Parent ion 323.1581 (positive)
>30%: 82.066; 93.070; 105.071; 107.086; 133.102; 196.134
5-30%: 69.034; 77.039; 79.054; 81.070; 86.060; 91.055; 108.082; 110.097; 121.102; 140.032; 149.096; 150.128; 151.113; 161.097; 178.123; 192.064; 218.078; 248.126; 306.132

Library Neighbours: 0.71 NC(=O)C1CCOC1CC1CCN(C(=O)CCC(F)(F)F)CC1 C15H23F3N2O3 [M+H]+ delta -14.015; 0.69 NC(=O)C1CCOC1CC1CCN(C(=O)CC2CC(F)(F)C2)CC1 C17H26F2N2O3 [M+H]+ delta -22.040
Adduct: [M+H]+
Candidate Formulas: C16H25ClF2O2 (-0.9 ppm), C14H21F3N2O3 (+1.2 ppm), C10H23N6O4P (-3.2 ppm), C11H23ClN6O3 (-3.7 ppm); 39 CHNOPSFCl formulas within 10 ppm
Formula: C14H21F3N2O3
Fragments: 192.064 C8H9F3NO+, 178.123 C11H16NO+, 107.086 C8H11+, 82.066 C5H8N+, 69.034 C4H5O+
Smiles: NC(=O)C1CCOC1CC1CCN(C(=O)CC(F)(F)F)CC1
Instrument: Bruker timsTOF Pro 2
Collision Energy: 40 eV
Ccs: 160.4
